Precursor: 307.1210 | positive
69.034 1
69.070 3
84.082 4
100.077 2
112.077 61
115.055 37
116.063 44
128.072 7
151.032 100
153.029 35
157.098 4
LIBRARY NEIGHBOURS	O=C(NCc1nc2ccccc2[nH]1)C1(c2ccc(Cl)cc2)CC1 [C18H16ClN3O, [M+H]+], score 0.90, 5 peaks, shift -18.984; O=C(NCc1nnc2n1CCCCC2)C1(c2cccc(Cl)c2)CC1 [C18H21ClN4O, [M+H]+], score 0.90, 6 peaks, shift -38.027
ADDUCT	[M+H]+
CANDIDATE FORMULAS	C16H19ClN2O2 (+0.7 ppm), C13H23Cl2F3 (+2.7 ppm), C9H21F2N2O5P (-6.2 ppm); 45 CHNOPSFCl formulas within 10 ppm
FORMULA	C16H19ClN2O2
PRECURSOR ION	C16H20ClN2O2+
FRAGMENTS	151.032 C9H8Cl+, 128.072 C6H10NO2+, 116.063 C9H8+, 115.055 C9H7+, 112.077 C6H10NO+
SMILES	c1cc(Cl)c2c(c1)C(NC(=O)C1(C)CCC(=O)NC1)CC2
NAME	N-(4-chloro-2,3-dihydro-1H-inden-1-yl)-3-methyl-6-oxopiperidine-3-carboxamide
INSTRUMENT	Bruker timsTOF Pro 2
COLLISION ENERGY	40 eV
CCS	176.1
